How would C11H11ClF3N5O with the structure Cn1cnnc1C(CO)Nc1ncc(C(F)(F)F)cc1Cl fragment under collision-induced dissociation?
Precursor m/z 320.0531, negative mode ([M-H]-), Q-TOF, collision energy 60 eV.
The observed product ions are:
74.004 35 C5N-
93.021 20
112.001 36
124.000 100
131.005 36
135.035 24
139.011 23 C6HF2N2-
139.029 17
140.025 13
145.022 13
146.022 16 C6H3F3N-
151.010 41
159.017 52 C6H2F3N2-
159.036 27
167.035 13
171.017 98 C7H2F3N2-
186.029 15
190.022 19
210.030 41
211.023 37
CCS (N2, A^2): 163.7
